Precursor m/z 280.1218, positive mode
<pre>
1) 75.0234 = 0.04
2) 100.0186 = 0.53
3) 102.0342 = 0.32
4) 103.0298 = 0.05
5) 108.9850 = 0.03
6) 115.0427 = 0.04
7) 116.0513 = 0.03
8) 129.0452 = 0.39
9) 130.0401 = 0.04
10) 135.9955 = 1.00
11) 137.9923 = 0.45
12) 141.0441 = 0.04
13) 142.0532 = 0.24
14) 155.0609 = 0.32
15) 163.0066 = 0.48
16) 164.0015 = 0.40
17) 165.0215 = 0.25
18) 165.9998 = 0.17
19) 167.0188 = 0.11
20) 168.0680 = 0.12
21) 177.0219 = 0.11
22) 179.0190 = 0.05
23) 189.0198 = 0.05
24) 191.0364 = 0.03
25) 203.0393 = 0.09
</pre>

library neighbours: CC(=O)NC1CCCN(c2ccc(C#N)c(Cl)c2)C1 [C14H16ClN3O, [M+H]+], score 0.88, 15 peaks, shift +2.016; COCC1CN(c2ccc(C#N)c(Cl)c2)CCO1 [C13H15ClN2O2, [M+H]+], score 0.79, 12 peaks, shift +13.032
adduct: [M+H]+
neutral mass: 279.1138
formula: C14H18ClN3O
fragments: 163.0066 C8H4ClN2+; 135.9955 C7H3ClN+; 129.0452 C8H5N2+; 102.0342 C7H4N+; 100.0186 C7H2N+
smiles: N#Cc1ccc(N2CCC(NCCO)CC2)cc1Cl
instrument: Bruker timsTOF Pro 2
collision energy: 60 eV
ccs: 173.3
